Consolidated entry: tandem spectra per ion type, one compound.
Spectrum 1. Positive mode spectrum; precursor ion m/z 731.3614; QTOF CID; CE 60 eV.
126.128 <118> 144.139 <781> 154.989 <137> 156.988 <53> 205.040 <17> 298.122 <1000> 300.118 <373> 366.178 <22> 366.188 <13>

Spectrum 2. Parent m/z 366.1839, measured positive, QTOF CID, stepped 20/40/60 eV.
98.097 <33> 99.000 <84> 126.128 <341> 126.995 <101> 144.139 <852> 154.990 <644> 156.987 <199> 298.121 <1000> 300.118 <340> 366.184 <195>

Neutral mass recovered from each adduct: 365.1771 from 731.3614 as [2M+H]+; 365.1766 from 366.1839 as [M+H]+.
Formula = C20H28ClNO3
Fragments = from the [2M+H]+ precursor, 298.122 C15H21ClNO3+, 154.989 C7H4ClO2+, 144.139 C8H18NO+, 126.128 C8H16N+
Smiles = CCCC1(CO)CCN(C(=O)c2cc(Cl)ccc2OC2CCCC2)C1
